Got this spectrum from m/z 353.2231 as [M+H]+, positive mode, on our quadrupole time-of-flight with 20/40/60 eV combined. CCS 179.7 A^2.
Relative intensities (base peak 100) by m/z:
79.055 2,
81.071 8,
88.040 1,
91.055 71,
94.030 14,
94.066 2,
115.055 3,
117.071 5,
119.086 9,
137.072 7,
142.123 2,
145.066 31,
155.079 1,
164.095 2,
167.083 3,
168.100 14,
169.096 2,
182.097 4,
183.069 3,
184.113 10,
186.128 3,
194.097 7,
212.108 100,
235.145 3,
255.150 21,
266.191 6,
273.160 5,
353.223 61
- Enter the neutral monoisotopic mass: 352.2151
- Formula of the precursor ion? C22H29N2O2+
- For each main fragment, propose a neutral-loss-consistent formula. 255.150 C16H19N2O+; 212.108 C14H14NO+; 91.055 C7H7+
- Assignment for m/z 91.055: C7H7+
- Single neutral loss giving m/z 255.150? C6H10O
- Identify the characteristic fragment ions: 91.055 = benzyl/tropylium
- Molecular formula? C22H28N2O2
- rdbe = 10
- Which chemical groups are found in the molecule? amide, benzene ring, morpholine
- Report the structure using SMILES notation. CC(Cc1ccccc1)n1cccc1C(=O)N1CCOCC12CCCC2
